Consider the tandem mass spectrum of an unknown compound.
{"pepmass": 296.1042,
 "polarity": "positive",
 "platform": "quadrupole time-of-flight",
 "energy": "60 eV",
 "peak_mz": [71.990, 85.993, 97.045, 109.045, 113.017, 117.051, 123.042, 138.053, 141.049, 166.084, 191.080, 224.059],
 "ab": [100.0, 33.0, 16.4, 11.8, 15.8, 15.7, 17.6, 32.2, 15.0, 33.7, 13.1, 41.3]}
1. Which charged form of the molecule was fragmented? [M+H]+
2. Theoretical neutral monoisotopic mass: 295.0966
3. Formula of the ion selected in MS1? C11H17F3N3OS+
4. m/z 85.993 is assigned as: C2H2N2S+
5. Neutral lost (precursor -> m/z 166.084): C4H6N2OS
6. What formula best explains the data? C11H16F3N3OS
7. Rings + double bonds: 4
8. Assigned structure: C1CC(CC(F)(F)F)CN(c2nc(COC)ns2)C1
